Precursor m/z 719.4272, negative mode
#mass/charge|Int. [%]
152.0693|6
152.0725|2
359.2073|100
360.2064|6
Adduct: [2M-H]-
Neutral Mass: 360.2161
Formula: C19H28N4O3
Rdbe: 8
Smiles: Cn1nc(C(C)(C)C)cc1NC(=O)CCN1C(=O)C2CCCCC2C1=O
Instrument: Bruker timsTOF Pro 2
Collision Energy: 40 eV
Ccs: 262.7
